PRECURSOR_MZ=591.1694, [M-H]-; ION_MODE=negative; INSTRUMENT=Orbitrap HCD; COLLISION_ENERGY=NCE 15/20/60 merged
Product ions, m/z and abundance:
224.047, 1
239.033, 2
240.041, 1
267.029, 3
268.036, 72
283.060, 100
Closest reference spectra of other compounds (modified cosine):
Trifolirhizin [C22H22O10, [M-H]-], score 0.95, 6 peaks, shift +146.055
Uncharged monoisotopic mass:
592.1792
Deduce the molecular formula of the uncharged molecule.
C28H32O14
Q: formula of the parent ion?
C28H31O14-
Predicted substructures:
phenol; alcohol; methoxy; glycoside; benzene ring
Connectivity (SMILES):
COc1ccc(-c2coc3cc(OC4OC(COC5OC(C)C(O)C(O)C5O)C(O)C(O)C4O)cc(O)c3c2=O)cc1
